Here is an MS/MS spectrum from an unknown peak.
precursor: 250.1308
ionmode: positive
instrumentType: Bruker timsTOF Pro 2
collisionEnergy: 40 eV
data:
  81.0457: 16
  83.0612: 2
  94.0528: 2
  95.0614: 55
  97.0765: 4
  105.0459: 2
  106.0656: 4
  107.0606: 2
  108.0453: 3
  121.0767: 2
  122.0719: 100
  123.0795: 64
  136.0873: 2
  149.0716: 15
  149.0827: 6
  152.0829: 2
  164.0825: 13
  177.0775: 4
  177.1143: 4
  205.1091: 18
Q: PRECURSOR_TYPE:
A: [M+H]+
Q: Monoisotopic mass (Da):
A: 249.1226
Q: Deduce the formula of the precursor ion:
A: C11H16N5O2+
Q: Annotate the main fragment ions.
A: 205.1091 C10H13N4O+; 122.0719 C6H8N3+; 95.0614 C5H7N2+
Q: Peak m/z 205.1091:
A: C10H13N4O+
Q: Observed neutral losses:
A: CH3NO (formamide (or NH3 + CO)) to 205.1091
Q: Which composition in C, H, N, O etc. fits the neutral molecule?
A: C11H15N5O2
Q: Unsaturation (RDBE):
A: 7
Q: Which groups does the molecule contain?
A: amide, aniline nitrogen, pyrimidine
Q: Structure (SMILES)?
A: CNc1nc(C)cc(C(=O)NC2(C(N)=O)CC2)n1
